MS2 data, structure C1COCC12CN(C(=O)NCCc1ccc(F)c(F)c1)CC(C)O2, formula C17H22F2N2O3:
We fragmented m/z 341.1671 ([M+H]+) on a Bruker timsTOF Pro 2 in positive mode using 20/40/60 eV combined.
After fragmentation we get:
{"peakList": [[341.168,47,"C17H23F2N2O3+"],[184.097,12,"C9H14NO3+"],[178.087,29,"C10H12NO2+"],[158.118,100,"C8H16NO2+"],[140.107,9,"C8H14NO+"],[132.081,32],[130.065,10],[124.076,13,"C7H10NO+"],[88.076,52,"C4H10NO+"],[83.049,52,"C5H7O+"],[82.065,10,"C5H8N+"],[70.065,19,"C4H8N+"]]}
CCS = 175.0
